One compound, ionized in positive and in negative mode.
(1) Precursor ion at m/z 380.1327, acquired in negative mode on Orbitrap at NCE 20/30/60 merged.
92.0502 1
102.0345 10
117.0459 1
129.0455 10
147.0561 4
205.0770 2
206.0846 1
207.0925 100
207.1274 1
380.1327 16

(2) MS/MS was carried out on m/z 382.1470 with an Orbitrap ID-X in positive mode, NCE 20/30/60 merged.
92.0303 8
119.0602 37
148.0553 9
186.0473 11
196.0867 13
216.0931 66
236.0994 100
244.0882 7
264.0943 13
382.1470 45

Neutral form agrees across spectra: 381.1400 from 380.1327 as [M-H]-; 381.1397 from 382.1470 as [M+H]+.
- Molecular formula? C20H17F2N5O
- Which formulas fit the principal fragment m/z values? from the [M-H]- precursor, 207.0925 C14H11N2-; 129.0455 C8H5N2-; 102.0345 C7H4N-
- Suggested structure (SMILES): c1cccc2ncn(C(C(=O)Nc3cnn(C)c3C(F)F)c3ccccc3)c12
